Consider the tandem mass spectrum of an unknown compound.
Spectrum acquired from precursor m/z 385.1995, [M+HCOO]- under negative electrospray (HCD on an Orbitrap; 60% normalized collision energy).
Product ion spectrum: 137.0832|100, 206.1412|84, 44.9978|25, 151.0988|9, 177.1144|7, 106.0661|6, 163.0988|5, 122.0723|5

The [M+HCOO]- assignment implies a neutral mass of 385.1995 - 44.9982 = 340.2013 Da.
Formula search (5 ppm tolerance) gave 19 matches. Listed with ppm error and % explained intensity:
C18H24N6O +0.4 ppm, 100%
C15H25FN6O2 -3.0 ppm, 100%
C13H24F4N6 +4.2 ppm, 60%
C16H29N4O2P -4.5 ppm, 65%
C17H29ClN4O -5.0 ppm, 65%
Tied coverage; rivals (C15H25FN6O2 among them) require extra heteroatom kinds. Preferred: C18H24N6O, +0.4 ppm, RDBE 10.
Going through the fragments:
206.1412 C10H16N5-, loss of C9H9NO3
177.1144 C9H13N4-, loss of C10H12N2O3
163.0988 C8H11N4-, loss of C11H14N2O3
151.0988 C7H11N4-, loss of C12H14N2O3
137.0832 C6H9N4-, loss of C13H16N2O3
122.0723 C6H8N3-, loss of C13H17N3O3
106.0661 C7H8N-, loss of C12H17N5O3
Structure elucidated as Cc1cccc(NC(=O)N2CCN(c3cnnc(N(C)C)c3)CC2)c1; its formula is C18H24N6O.
